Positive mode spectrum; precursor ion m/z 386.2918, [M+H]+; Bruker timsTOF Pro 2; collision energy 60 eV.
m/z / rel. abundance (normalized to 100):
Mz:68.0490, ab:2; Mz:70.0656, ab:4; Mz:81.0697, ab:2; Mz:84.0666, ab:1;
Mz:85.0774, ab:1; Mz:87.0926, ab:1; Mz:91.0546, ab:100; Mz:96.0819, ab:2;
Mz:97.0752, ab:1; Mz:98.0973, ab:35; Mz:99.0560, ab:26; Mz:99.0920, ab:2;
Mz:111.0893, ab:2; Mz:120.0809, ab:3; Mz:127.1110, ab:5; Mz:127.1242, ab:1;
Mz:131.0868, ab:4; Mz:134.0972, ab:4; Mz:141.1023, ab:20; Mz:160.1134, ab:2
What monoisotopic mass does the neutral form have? 385.2842
State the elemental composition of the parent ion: C22H36N5O+
What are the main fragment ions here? 141.1023 C7H13N2O+; 99.0560 C4H7N2O+; 98.0973 C6H12N+; 91.0546 C7H7+; 70.0656 C4H8N+
The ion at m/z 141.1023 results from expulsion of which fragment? C15H23N3
So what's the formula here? C22H35N5O
Anyone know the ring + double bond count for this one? 8
What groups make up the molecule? secondary amine, tertiary amine, urea, benzene ring, piperidine, piperazine, pyrrolidine
Output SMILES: CC1CC(NC(=O)N2CCN(C3CCN(Cc4ccccc4)C3)CC2)CCN1
